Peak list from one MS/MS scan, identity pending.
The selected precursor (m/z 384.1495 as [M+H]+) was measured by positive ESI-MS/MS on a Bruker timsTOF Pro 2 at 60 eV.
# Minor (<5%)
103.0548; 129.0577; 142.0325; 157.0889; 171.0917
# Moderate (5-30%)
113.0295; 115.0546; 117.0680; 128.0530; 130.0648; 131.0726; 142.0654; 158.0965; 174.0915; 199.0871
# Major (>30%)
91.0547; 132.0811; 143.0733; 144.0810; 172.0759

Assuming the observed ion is [M+H]+, M is 384.1495 - 1.0073 = 383.1422 Da.
Entry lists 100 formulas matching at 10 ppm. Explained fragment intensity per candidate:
C16H22FN5O3S -1.3 ppm, 97%
C19H21N5O2S +1.6 ppm, 97%
C14H22ClN9S +3.9 ppm, 97%
Fragment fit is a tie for C19H21N5O2S and C14H22ClN9S. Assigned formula C19H21N5O2S (+1.6 ppm, RDBE 12).
Here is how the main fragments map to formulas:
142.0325 C6H8NOS+, loss of C13H14N4O
128.0530 C6H10NS+, loss of C13H12N4O2
113.0295 C5H7NS+, loss of C14H15N4O2
91.0547 C7H7+, loss of C12H15N5O2S
Taken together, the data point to Cc1ccc(-n2nnc(C(=O)N3CCOCC3c3nc(C)cs3)c2C)cc1 (C19H21N5O2S).
